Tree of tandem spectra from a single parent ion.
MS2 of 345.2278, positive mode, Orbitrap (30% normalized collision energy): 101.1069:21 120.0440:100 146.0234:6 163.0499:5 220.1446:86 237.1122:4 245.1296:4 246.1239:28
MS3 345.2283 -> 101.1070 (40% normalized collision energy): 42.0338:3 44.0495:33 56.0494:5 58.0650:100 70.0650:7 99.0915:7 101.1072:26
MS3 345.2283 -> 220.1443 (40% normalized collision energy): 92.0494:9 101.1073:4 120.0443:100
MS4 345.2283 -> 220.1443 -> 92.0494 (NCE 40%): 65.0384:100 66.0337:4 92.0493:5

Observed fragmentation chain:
C19H29N4O2+ -(C14H16N2O2)-> C5H13N2+
C19H29N4O2+ -(C7H11NO)-> C12H18N3O+ -(C6H12N2O)-> C6H6N+
Q: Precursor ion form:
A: [M+H]+
Q: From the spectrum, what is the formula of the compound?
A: C19H28N4O2
Q: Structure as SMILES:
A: CN1CCN(C(=O)c2ccccc2NC(=O)NC2CCCCC2)CC1
